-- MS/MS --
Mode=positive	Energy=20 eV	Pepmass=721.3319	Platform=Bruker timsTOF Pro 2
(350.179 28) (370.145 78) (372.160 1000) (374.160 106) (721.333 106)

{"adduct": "[2M+Na]+", "neutral_mass": "349.1712", "formula": "C19H27NO3S", "precursor_ion": "C38H54N2NaO6S2+", "fragments": "372.160 C19H27NNaO3S+"}
